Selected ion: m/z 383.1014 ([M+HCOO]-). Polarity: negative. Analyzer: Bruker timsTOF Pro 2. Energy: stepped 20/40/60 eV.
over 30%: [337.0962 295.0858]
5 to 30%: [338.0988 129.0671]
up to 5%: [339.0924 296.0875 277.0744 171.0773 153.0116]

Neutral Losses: CH2O2 (formic acid from the adduct) to 337.0962
Formula: C16H19ClN2O4
Smiles: CC(=O)N1CC(O)CC1C(=O)NCc1cc(Cl)cc2c1OCC2
